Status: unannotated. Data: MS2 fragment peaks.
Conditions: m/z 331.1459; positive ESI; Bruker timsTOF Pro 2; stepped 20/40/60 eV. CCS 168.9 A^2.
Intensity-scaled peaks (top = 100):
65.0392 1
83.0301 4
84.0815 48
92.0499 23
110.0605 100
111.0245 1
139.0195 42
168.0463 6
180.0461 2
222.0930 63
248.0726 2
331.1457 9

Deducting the [M+H]+ adduct from the precursor gives 331.1459 - 1.0073 = 330.1386 Da.
Neutral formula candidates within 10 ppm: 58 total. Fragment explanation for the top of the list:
C11H19FN8OS -0.1 ppm, 100%
C15H20F2N2O4 -1.5 ppm, 100%
C18H19FN2O3 +2.0 ppm, 100%
Spectrum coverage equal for C18H19FN2O3 and C15H20F2N2O4. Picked C18H19FN2O3, +2.0 ppm, RDBE 10.
Annotated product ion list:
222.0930 C12H13FNO2+, loss of C6H7NO
168.0463 C8H7FNO2+, loss of C10H13NO
139.0195 C7H4FO2+, loss of C11H16N2O
110.0605 C6H8NO+, loss of C12H12FNO2
92.0499 C6H6N+, loss of C12H14FNO3
84.0815 C5H10N+, loss of C13H10FNO3; tetrahydropyridinium (piperidine type)
83.0301 C5H4F+, loss of C13H16N2O3
The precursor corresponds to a C18H19FN2O3 species with structure Cc1cccc(OC2CCN(C(=O)c3c(O)cccc3F)CC2)n1.
